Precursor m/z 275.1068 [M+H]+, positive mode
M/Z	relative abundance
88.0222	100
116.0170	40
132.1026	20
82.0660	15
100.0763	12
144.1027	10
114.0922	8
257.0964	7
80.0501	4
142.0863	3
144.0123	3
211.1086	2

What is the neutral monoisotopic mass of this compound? 274.0987. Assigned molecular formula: C11H18N2O4S. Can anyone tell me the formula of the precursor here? C11H19N2O4S+. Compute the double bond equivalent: 4. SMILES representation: COC1CC(CO)N(C(=O)CN2CSCC2=O)C1. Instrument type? Bruker timsTOF Pro 2. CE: 40 eV. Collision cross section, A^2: 159.1.
